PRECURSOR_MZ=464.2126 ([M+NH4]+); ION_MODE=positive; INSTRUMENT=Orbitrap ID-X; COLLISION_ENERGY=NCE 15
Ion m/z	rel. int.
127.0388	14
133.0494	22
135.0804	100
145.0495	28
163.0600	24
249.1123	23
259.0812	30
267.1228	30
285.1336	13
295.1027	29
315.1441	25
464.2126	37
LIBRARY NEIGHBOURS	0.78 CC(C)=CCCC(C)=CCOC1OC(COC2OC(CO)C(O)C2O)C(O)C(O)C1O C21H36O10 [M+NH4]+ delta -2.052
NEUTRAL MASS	446.1788
FORMULA	C20H30O11
PRECURSOR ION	C20H34NO11+
CLASS	Organooxygen compounds / Carbohydrates and carbohydrate conjugates
NP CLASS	Shikimates and Phenylpropanoids > Phenylethanoids (C6-C2)
SMILES	COc1ccc(CCOC2OC(COC3OCC(O)C(O)C3O)C(O)C(O)C2O)cc1
NAME	2-(4-methoxyphenyl)ethyl 6-O-a-L-arabinopyranosyl-b-D-glucopyranoside
MAIN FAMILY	Crassulaceae
